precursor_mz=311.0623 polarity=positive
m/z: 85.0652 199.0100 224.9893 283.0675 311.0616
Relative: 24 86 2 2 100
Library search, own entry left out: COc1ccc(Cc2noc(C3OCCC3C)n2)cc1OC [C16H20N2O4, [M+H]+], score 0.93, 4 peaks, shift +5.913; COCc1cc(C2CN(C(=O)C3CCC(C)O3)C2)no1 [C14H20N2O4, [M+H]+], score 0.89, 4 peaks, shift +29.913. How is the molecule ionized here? [M+H]+. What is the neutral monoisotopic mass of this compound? 310.0543. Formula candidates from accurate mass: C14H15ClN2O2S (+2.4 ppm), C10H5F3N8O (+3.8 ppm), C12H11F5N2S (-4.2 ppm), C8H15Cl2F3N4O (-8.0 ppm); 83 CHNOPSFCl formulas within 10 ppm. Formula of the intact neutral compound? C14H15ClN2O2S. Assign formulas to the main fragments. 199.0100 C8H8ClN2S+, 85.0652 C5H9O+. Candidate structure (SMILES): Cc1ccc(Cl)c2sc(NC(=O)C3OCCC3C)nc12. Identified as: rac-(2R,3S)-N-(7-chloro-4-methyl-1,3-benzothiazol-2-yl)-3-methyloxolane-2-carboxamide. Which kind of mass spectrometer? Bruker timsTOF Pro 2. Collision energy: 20 eV.
